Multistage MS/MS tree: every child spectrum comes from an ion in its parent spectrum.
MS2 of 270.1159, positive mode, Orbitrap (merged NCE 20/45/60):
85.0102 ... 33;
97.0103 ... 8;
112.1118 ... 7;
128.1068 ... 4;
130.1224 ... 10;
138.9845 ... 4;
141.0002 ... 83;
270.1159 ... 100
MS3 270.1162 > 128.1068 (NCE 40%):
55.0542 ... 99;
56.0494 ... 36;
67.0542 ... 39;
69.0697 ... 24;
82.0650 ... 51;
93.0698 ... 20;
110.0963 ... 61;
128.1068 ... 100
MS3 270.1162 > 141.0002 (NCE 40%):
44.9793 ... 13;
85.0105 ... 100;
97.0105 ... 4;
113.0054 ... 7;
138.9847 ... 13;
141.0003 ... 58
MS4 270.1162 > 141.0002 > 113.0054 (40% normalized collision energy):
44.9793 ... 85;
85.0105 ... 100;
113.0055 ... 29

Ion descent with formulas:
C13H20NO3S+ -(C6H6O2S)-> C7H14NO+
C13H20NO3S+ -(C7H15NO)-> C6H5O2S+ -(CO)-> C5H5OS+
Give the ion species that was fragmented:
[M+H]+
Molecular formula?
C13H19NO3S
Annotated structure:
O=C(O)c1sccc1CN1CCCCCC1CO
